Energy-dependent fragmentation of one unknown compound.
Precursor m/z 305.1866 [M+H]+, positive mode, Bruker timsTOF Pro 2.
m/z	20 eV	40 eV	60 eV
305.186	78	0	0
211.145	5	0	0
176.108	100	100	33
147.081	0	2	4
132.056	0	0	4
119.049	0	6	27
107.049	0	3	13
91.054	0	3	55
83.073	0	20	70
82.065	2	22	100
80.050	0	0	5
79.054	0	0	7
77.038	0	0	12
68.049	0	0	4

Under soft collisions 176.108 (C11H14NO+) leads; under hard collisions 82.065 (C5H8N+) leads.
{"fragments": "176.108 C11H14NO+; 119.049 C8H7O+; 107.049 C7H7O+; 91.054 C7H7+; 83.073 C5H9N+; 82.065 C5H8N+; 77.038 C6H5+", "formula": "C17H24N2O3", "smiles": "O=C(CN1CCC(Oc2ccccc2)C1)NCC1CCCO1"}
